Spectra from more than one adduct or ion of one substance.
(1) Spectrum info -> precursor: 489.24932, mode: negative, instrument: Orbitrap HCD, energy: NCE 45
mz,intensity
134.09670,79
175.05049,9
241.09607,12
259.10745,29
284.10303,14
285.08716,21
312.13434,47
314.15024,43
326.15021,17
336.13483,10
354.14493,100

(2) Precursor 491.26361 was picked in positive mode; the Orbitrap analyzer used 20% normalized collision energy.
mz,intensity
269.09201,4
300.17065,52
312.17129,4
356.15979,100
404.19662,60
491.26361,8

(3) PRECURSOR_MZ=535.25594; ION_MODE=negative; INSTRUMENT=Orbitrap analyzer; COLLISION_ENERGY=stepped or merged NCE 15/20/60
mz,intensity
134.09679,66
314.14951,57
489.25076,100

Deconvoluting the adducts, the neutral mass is 490.2566 from 489.24932 as [M-H]-, 490.2563 from 491.26361 as [M+H]+, 490.2577 from 535.25594 as [M+HCOO]-.
What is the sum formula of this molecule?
C28H34N4O4
Which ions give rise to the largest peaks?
from the [M+H]+ precursor, 404.19662 C24H26N3O3+, 356.15979 C19H22N3O4+, 312.17129 C18H22N3O2+, 300.17065 C17H22N3O2+, 269.09201 C15H13N2O3+
Connectivity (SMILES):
CC(C)c1ccc(NC(=O)CN2C(=O)C3CCCCN3c3ccc(C(=O)N4CCOCC4)cc32)cc1
